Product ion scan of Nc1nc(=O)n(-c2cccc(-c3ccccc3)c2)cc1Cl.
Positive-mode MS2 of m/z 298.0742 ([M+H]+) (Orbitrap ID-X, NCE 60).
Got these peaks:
m/z | Relative
----- | -----
153.0700 | 1000
152.0622 | 624
255.0690 | 572
220.0998 | 331
180.0812 | 209
171.0807 | 207
219.0923 | 186
192.0811 | 138
281.0487 | 125
146.0117 | 83
181.0764 | 80
298.0750 | 78
253.0535 | 57
193.0884 | 56
169.0651 | 55
